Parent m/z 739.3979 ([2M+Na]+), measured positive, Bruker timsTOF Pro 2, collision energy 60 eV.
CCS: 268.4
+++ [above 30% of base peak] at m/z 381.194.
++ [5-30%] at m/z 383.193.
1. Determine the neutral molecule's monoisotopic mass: 358.2039
2. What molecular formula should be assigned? C16H30N4O3S
3. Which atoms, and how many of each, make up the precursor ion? C32H60N8NaO6S2+
